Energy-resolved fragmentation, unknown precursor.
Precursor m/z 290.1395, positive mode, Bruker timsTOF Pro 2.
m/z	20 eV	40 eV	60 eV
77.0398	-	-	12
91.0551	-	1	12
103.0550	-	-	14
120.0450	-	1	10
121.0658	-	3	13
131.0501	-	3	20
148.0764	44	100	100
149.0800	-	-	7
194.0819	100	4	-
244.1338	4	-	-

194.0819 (C10H12NO3+) rules the low-energy spectrum, and 148.0764 (C9H10NO+) rules the high-energy one.
Which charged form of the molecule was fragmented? [M+H]+
Based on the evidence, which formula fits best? C16H19NO4
Top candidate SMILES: C(=O)(CC1CCC1)N1CCOc2ccccc2C1C(=O)O
Assigned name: 4-(2-cyclobutylacetyl)-2,3,4,5-tetrahydro-1,4-benzoxazepine-5-carboxylic acid
